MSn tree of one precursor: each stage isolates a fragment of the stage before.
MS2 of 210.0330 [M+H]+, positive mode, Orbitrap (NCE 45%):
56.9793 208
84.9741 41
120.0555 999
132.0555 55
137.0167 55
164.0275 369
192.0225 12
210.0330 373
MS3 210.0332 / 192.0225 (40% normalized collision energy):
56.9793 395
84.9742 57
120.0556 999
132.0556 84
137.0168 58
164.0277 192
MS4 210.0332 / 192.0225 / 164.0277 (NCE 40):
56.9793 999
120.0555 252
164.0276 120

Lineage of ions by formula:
C8H8N3O2S+, minus H2O gives C8H6N3OS+, minus CO gives C7H6N3S+
formula: C8H7N3O2S
smiles: Cn1cc(-c2nc(C(=O)O)cs2)cn1
